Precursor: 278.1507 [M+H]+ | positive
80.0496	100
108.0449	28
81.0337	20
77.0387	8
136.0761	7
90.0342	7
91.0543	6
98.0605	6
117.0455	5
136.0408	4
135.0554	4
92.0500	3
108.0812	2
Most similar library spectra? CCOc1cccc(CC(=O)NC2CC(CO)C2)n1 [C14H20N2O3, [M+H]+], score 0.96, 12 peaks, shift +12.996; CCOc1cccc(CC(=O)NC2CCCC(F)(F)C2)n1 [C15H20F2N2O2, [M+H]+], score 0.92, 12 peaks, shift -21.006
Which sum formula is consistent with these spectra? C14H19N3O3
Formula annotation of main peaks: 108.0449 C6H6NO+, 81.0337 C5H5O+, 80.0496 C5H6N+
SMILES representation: CCOc1cccc(CC(=O)NC2(C)CCNC2=O)n1
MS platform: Bruker timsTOF Pro 2
Energy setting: 60 eV
Collision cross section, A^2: 163.7
